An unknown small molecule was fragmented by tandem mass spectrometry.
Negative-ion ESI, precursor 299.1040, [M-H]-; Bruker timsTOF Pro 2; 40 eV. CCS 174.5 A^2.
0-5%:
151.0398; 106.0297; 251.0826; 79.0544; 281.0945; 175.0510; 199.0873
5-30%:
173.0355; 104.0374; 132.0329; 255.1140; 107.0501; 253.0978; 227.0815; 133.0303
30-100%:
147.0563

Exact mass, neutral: 300.1110. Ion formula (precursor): C16H15N2O4-. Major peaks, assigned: 255.1140 C15H15N2O2-; 173.0355 C9H5N2O2-; 147.0563 C8H7N2O-; 132.0329 C7H4N2O-; 107.0501 C7H7O-. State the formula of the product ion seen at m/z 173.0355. C9H5N2O2-. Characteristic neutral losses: CO2 (carbon dioxide) to 255.1140. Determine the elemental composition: C16H16N2O4. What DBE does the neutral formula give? 10. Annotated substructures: carboxylic acid, amide, benzene ring. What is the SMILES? C(=O)(Nc1ccc2oc(C)nc2c1)C1CC=CCC1C(=O)O. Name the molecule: 6-[(2-methyl-1,3-benzoxazol-5-yl)carbamoyl]cyclohex-3-ene-1-carboxylic acid.
